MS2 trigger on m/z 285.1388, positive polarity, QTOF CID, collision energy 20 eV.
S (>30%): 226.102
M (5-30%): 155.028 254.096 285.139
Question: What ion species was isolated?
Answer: [M+H]+
Question: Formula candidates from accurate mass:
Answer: C9H21FN4O3S (-1.1 ppm), C12H20N4O2S (+2.9 ppm), C8H20N4O7 (-5.9 ppm); 26 CHNOPSFCl formulas within 10 ppm
Question: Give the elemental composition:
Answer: C12H20N4O2S
Question: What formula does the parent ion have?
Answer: C12H21N4O2S+
Question: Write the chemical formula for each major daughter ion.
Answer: 254.096 C11H16N3O2S+; 226.102 C10H16N3OS+; 155.028 C6H7N2OS+
Question: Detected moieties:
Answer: amide
Question: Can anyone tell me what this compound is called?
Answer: N,3-dimethyl-2-{[3-methyl-5-(methylamino)-1,2-thiazol-4-yl]formamido}butanamide
Question: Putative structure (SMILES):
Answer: CNC(=O)C(NC(=O)c1c(C)nsc1NC)C(C)C
